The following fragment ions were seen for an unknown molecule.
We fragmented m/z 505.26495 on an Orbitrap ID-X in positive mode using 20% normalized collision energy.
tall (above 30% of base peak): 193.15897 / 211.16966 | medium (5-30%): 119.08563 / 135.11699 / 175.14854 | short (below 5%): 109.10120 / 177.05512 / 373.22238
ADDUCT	[M+H]+
NEUTRAL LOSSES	C5H8O4 (an anhydropentose) to 373.22238
FORMULA	C24H40O11
SMILES	CC1=CC(=O)CC(C)(C)C1CCC(C)OC1OC(COC2OCC(O)C(O)C2O)C(O)C(O)C1O
